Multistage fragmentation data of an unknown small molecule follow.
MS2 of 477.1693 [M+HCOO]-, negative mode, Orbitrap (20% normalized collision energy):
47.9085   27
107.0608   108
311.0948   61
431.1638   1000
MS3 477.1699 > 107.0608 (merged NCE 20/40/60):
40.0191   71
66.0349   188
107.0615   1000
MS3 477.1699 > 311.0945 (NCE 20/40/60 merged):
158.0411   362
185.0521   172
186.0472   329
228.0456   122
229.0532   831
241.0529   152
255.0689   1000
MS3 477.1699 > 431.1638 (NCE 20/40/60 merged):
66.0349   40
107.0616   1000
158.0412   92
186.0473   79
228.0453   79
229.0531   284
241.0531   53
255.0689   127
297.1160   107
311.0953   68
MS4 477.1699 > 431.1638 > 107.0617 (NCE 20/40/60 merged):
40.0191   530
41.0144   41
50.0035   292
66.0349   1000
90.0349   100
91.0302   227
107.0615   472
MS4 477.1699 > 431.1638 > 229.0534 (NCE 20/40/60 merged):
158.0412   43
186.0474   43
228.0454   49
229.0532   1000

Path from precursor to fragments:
C24H22FN6O4- -(C18H15FN4O4)-> C6H7N2-
C24H22FN6O4- -(C8H10N2O2)-> C16H12FN4O2-
C24H22FN6O4- -(CH2O2)-> C23H20FN6O2- -(C17H13FN4O2)-> C6H7N2-
C24H22FN6O4- -(CH2O2)-> C23H20FN6O2- -(C12H14N2O)-> C11H6FN4O-
{"formula": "C23H21FN6O2", "name": "1-[3-(4-fluorophenyl)-[1,2]oxazolo[5,4-d]pyrimidin-4-yl]-N-(6-methylpyridin-2-yl)piperidine-3-carboxamide", "smiles": "Cc1cccc(NC(=O)C2CCCN(c3ncnc4onc(-c5ccc(F)cc5)c34)C2)n1"}
